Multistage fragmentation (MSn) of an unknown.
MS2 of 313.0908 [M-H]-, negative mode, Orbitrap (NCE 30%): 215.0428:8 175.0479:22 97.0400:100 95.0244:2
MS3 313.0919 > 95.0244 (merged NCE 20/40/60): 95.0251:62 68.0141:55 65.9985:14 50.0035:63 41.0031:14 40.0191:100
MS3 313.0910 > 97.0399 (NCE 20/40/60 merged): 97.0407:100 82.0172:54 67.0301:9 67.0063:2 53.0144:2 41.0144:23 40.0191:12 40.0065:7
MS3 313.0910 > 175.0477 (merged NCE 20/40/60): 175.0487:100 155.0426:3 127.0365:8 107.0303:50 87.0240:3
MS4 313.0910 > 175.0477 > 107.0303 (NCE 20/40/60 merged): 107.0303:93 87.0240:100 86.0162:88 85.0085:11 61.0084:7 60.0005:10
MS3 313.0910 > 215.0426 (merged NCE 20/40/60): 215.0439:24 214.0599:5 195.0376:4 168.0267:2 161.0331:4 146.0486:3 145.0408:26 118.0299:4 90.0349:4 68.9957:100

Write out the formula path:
C13H12F3N4O2- -(C9H9F3N2O)-> C4H3N2O-
C13H12F3N4O2- -(C9H7F3N2O)-> C4H5N2O-
C13H12F3N4O2- -(C6H6N2O2)-> C7H6F3N2-
Provide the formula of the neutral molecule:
C13H13F3N4O2
Annotation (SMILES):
Cc1cc(NC(=O)Cn2nc(C(F)(F)F)cc2C2CC2)no1
